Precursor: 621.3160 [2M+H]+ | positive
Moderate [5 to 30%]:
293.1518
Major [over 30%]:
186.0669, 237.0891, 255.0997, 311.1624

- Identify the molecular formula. C16H18N6O
- Anyone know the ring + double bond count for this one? 11
- Canonical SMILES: c1cccc(-c2cc[nH]n2)c1NC(=O)c1ncn(C(C)(C)C)n1
- MS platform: Bruker timsTOF Pro 2
- Which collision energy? 20/40/60 eV combined
- Collision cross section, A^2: 243.6
